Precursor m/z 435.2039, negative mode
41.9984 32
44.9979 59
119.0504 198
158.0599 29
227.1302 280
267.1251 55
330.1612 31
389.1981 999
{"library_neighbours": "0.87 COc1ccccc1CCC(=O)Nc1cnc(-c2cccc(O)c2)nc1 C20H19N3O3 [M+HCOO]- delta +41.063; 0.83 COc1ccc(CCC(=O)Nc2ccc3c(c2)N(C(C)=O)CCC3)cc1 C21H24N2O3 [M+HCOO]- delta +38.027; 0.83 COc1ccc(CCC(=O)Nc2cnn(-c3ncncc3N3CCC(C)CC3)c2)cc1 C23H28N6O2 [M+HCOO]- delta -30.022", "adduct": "[M+HCOO]-", "neutral_mass": "390.2056", "formula": "C23H26N4O2", "precursor_ion": "C24H27N4O4-", "neutral_losses": "CH2O2 (formic acid from the adduct) to 389.1981", "smiles": "COc1ccc(CCC(=O)Nc2ccc3ncnc(N4CCCCC4)c3c2)cc1", "name": "3-(4-METHOXYPHENYL)-N-[4-(PIPERIDIN-1-YL)QUINAZOLIN-6-YL]PROPANAMIDE", "instrument": "Orbitrap ID-X", "collision_energy": "stepped or merged NCE 15/20/60"}
